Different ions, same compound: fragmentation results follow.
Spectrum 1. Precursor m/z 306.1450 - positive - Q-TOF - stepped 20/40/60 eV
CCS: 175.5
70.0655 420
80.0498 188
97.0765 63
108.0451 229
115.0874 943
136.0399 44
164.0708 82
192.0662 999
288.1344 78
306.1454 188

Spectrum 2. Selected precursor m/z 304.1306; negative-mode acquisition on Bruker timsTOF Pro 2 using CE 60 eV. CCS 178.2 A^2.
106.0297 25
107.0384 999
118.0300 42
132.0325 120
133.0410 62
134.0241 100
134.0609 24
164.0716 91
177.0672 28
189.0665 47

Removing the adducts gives 305.1377 from 306.1450 as [M+H]+; 305.1379 from 304.1306 as [M-H]-.
Write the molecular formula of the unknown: C15H19N3O4
Can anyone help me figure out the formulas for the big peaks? from the [M+H]+ precursor, 192.0662 C10H10NO3+; 115.0874 C5H11N2O+; 108.0451 C6H6NO+; 80.0498 C5H6N+; 70.0655 C4H8N+
Write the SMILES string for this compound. CCC(=O)Nc1ccc(O)c(C(=O)NC2CCCNC2=O)c1
